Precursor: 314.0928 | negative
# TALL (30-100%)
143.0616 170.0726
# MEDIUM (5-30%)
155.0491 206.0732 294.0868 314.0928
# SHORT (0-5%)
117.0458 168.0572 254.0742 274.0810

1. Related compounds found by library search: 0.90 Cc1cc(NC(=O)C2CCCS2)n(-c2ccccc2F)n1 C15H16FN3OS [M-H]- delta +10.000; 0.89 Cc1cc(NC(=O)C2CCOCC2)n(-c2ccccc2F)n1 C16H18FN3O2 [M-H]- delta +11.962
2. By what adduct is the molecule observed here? [M-H]-
3. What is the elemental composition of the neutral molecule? C14H13F4N3O
4. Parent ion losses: FH (hydrogen fluoride) to 294.0868
5. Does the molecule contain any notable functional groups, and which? amide, benzene ring, pyrazole, trifluoromethyl, aryl fluoride
6. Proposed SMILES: Cc1cc(NC(=O)CCC(F)(F)F)n(-c2ccccc2F)n1
7. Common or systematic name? 4,4,4-trifluoro-N-[1-(2-fluorophenyl)-3-methyl-1H-pyrazol-5-yl]butanamide
8. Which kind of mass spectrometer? Bruker timsTOF Pro 2
9. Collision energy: 20/40/60 eV combined
10. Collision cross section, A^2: 168.4
